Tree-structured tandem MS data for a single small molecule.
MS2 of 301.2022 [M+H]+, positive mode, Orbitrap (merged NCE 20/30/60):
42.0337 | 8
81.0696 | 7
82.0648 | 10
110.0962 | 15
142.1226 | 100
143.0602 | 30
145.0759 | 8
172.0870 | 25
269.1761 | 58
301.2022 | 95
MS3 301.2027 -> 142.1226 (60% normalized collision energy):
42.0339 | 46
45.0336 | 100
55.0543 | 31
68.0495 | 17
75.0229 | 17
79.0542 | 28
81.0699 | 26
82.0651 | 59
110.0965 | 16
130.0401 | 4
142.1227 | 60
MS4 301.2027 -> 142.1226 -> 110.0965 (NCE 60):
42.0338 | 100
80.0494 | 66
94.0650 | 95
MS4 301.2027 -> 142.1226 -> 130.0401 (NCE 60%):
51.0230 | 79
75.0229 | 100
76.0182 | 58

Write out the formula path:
C17H25N4O+ -(C9H9N3)-> C8H16NO+ -(CH4O)-> C7H12N+
1. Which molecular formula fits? C17H24N4O
2. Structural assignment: COCC1(CNc2nc3ccccc3nc2C)CCNCC1
